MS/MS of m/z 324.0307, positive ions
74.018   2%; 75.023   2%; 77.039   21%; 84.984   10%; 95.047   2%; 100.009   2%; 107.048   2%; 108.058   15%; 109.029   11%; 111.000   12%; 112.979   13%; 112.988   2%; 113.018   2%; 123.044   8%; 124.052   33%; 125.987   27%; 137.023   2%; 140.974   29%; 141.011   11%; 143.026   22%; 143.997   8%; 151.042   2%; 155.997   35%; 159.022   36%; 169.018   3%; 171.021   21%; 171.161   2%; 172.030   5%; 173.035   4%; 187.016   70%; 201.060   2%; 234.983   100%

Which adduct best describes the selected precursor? [M+H]+. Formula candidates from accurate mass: C11H14ClNO6S (+1.2 ppm), C18H10FNS2 (-1.4 ppm), C9H16ClF2NO3S2 (+1.9 ppm), C8H11FN5O4PS (-5.9 ppm), C10H9N7O2S2 (-7.7 ppm); 89 CHNOPSFCl formulas within 10 ppm. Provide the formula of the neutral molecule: C11H14ClNO6S. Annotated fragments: 234.983 C8H8ClO4S+; 171.021 C8H8ClO2+; 159.022 C7H8ClO2+; 143.026 C7H8ClO+; 141.011 C7H6ClO+; 123.044 C7H7O2+; 111.000 C6H4Cl+; 77.039 C6H5+. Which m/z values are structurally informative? 77.039 = phenyl. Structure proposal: COc1cc(OC)c(S(=O)(=O)N(C)CC(=O)O)cc1Cl. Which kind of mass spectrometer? Bruker timsTOF Pro 2. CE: stepped 20/40/60 eV. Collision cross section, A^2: 165.4.
